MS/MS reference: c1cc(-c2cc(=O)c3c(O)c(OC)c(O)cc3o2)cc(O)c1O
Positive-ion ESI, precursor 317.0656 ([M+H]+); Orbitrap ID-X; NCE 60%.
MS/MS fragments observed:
168.0056=100.0
186.0162=57.2
302.0428=48.9 C15H10O7+
140.0106=32.4
137.0235=20.6
112.0155=18.9
169.0134=11.2
84.0206=8.3
